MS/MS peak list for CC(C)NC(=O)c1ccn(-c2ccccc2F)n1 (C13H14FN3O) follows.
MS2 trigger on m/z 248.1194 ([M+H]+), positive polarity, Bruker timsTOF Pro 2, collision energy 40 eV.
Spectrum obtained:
|M/Z|Relative|
|---:|---:|
|95.029|5|
|107.029|5|
|114.034|4|
|122.040|2|
|134.041|40|
|141.045|11|
|160.044|13|
|161.051|8|
|189.047|100|
